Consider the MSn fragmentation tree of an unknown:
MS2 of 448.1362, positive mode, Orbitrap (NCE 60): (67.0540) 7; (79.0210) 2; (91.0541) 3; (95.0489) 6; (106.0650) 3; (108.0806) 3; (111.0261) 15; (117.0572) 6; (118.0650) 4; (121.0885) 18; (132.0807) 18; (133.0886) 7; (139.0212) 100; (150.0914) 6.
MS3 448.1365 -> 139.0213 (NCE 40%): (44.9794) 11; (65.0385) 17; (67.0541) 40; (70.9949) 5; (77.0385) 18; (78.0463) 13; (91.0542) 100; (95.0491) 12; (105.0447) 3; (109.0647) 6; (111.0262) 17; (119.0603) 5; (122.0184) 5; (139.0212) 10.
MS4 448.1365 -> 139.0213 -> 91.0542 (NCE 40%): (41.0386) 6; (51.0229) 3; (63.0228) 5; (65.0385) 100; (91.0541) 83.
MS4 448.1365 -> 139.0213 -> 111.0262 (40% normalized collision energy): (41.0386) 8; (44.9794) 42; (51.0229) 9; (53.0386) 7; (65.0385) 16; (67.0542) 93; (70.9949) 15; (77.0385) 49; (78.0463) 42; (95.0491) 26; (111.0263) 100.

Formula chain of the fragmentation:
C21H26N3O4S2+ -(C14H19N3O3S)-> C7H7OS+ -(OS)-> C7H7+
C21H26N3O4S2+ -(C14H19N3O3S)-> C7H7OS+ -(CO)-> C6H7S+
- Adduct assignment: [M+H]+
- Molecular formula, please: C21H25N3O4S2
- Suggested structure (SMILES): Cc1ccc(S(=O)(=O)N(C)c2c(C)ccc(S(=O)(=O)n3nc(C)cc3C)c2C)cc1
